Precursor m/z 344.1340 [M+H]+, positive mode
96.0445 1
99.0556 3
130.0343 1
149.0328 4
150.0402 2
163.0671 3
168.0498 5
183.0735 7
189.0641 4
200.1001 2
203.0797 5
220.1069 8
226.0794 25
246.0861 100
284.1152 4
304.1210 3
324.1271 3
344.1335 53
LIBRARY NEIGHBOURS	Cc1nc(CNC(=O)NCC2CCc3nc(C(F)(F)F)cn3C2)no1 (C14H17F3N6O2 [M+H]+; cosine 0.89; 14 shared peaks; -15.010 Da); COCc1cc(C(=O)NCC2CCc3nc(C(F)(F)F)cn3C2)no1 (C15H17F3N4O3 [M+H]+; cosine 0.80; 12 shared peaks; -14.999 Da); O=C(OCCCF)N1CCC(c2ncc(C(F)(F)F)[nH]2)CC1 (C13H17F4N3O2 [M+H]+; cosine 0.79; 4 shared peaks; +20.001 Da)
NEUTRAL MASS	343.1256
CANDIDATE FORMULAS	C11H17F4N5O3 (-0.1 ppm), C11H18ClN9O2 (-1.4 ppm), C14H16F3N5O2 (+3.2 ppm), C14H19F2N5OS (-3.2 ppm), C14H22FN5S2 (-9.7 ppm); 59 CHNOPSFCl formulas within 10 ppm
FORMULA	C14H16F3N5O2
FRAGMENTS	246.0861 C10H11F3N3O+; 203.0797 C9H10F3N2+; 189.0641 C8H8F3N2+
SMILES	C1C(CNC(=O)Nc2cc(C)on2)CCc2nc(C(F)(F)F)cn21
NAME	3-(5-methyl-1,2-oxazol-3-yl)-1-{[2-(trifluoromethyl)-5H,6H,7H,8H-imidazo[1,2-a]pyridin-6-yl]methyl}urea
INSTRUMENT	Bruker timsTOF Pro 2
COLLISION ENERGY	20/40/60 eV combined
